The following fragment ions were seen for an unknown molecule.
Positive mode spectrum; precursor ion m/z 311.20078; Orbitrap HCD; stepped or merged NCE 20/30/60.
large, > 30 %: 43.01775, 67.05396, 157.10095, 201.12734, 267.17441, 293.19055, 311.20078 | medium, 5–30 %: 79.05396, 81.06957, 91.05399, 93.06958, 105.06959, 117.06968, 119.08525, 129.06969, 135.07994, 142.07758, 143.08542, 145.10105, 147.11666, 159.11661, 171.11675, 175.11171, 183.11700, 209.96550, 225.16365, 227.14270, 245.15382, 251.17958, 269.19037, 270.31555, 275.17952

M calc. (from [M+H-2H2O]+): 311.20078 + 35.0139 = 346.2146 Da
12 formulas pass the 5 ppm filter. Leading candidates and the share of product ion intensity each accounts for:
C21H30O4 +0.6 ppm, 94%
C11H28F2N6O4 +1.8 ppm, 65%
C18H31FO5 -2.7 ppm, 65%
C15H31N4O3P +3.6 ppm, 82%
Fragments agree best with C21H30O4, which has 7 rings plus double bonds and a +0.6 ppm error.
Fragment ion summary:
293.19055 C21H25O+, loss of water (H2O)
267.17441 C19H23O+, loss of C2H4O
201.12734 C14H17O+, loss of C7H10O
157.10095 C12H13+, loss of C9H14O2
81.06957 C6H9+, loss of C15H18O2
67.05396 C5H7+, loss of C16H20O2
43.01775 C2H3O+, loss of C19H24O
What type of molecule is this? Lipids and lipid-like molecules > Steroids and steroid derivatives > Oxosteroids
Pretty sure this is CC(=O)C1=CCC2C3CC=C4CC(O)CC(O)C4(C)C3C(O)CC12C - formula checks out as C21H30O4.
